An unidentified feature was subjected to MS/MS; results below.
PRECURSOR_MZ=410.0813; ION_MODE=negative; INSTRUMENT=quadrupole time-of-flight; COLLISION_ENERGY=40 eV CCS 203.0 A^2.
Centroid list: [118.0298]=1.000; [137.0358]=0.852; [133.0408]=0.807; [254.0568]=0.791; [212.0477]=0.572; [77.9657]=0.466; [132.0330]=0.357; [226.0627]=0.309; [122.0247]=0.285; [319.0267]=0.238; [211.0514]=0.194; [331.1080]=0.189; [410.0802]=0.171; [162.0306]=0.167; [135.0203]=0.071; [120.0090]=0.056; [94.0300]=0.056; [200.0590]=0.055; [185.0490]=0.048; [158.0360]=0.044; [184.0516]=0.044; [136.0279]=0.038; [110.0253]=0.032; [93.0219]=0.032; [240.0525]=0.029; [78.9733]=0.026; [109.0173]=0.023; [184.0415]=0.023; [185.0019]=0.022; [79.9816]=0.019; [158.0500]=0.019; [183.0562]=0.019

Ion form [M-H]-; neutral M computed as 410.0813 + 1.0073 = 411.0886.
10 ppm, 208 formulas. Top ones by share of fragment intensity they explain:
C15H15ClF5N5O +0.1 ppm, 100%
C20H17N3O5S -0.8 ppm, 100%
C15H16Cl2FN9 -1.0 ppm, 100%
Coverage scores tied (C20H17N3O5S, C15H16Cl2FN9); formula set to C20H17N3O5S (-0.8 ppm, RDBE 14).
Here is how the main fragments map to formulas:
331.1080 C20H15N2O3-, loss of HNO2S
319.0267 C13H9N3O5S-, loss of C7H7
211.0514 C12H7N2O2-, loss of C8H9NO3S
133.0408 C7H5N2O-, loss of C13H11NO4S
132.0330 C7H4N2O-, loss of C13H12NO4S
77.9657 NO2S-, loss of C20H16N2O3
Fragments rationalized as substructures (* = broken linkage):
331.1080 *c1cc(-c2nc(-c3ccccc3OCc3ccccc3)no2)c(C)o1
319.0267 *Oc1ccccc1-c1noc(-c2cc(S(N)(=O)=O)oc2C)n1
77.9657 *S(N)(=O)=O
So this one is 4-{3-[2-(benzyloxy)phenyl]-1,2,4-oxadiazol-5-yl}-5-methylfuran-2-sulfonamide, C20H17N3O5S, with SMILES Cc1oc(S(N)(=O)=O)cc1-c1nc(-c2ccccc2OCc2ccccc2)no1.
